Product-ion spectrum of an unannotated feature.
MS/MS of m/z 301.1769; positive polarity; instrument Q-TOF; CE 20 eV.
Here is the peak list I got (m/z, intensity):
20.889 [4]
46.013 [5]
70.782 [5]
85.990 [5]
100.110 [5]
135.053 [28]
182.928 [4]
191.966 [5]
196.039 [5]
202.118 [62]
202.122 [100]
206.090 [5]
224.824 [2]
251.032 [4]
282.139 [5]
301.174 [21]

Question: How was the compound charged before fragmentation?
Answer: [M+H]+
Question: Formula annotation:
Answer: C15H20N6O
Question: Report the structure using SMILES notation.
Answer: O=C(NCc1nnn[nH]1)c1ccc(N2CCCCCC2)cc1
